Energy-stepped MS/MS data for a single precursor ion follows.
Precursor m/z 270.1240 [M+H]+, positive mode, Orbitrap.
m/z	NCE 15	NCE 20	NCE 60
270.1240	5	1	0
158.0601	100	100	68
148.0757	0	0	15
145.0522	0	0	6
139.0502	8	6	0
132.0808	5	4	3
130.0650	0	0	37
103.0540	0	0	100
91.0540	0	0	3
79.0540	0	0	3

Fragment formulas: 158.0601 C10H8NO+; 130.0650 C9H8N+. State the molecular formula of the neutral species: C15H15N3O2. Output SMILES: Cc1ccc2[nH]c(C(=O)NCc3cc(C)on3)cc2c1.
